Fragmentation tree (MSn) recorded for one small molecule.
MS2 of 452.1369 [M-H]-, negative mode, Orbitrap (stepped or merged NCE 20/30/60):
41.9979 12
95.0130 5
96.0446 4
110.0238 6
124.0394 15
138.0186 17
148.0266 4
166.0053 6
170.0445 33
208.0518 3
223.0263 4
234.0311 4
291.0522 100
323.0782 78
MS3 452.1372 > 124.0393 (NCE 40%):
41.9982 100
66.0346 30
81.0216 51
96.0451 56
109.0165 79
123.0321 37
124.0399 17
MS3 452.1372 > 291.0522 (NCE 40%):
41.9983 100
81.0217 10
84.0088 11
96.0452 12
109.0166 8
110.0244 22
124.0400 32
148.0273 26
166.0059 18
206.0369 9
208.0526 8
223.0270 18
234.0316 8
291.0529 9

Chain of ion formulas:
C24H23ClN3O4- -(C10H11NO)-> C14H12ClN2O3-
Molecular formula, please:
C24H24ClN3O4
Compound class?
Hybrid peptides
Suggested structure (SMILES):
COC(=O)C(Cc1c[nH]c2ccccc12)NC(=O)C1CC(=O)N(Cc2ccc(Cl)cc2)C1
